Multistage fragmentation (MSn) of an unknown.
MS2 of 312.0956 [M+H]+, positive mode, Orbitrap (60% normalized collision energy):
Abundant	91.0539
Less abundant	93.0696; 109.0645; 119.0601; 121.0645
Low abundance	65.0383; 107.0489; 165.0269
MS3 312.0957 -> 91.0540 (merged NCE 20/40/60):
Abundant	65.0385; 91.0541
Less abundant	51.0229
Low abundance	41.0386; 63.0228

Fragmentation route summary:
C14H13F3N3O2+ -(C7H6F3N3O2)-> C7H7+
- What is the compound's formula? C14H12F3N3O2
- Report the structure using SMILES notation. COc1ccccc1CNC(=O)c1nccc(C(F)(F)F)n1
- Proposed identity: N-[(2-methoxyphenyl)methyl]-4-(trifluoromethyl)pyrimidine-2-carboxamide
